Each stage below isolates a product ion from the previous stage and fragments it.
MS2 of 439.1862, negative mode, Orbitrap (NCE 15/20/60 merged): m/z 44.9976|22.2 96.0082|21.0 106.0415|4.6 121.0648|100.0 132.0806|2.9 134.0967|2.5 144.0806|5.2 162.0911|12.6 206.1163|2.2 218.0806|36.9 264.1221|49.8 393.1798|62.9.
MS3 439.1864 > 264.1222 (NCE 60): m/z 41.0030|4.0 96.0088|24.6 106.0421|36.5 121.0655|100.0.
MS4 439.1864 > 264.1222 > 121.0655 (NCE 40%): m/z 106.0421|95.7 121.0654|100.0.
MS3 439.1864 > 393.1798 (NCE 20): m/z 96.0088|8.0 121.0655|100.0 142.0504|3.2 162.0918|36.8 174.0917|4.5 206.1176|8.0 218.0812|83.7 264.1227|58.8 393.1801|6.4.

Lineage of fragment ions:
C24H27N2O6- -(C10H9NO2)-> C14H18NO4- -(C6H9NO3)-> C8H9O-
C24H27N2O6- -(CH2O2)-> C23H25N2O4-
- Determine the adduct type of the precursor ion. [M+HCOO]-
- Neutral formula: C23H26N2O4
- Structure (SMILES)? CCOC(=O)C(Cc1c[nH]c2ccccc12)NC(=O)COc1ccc(CC)cc1
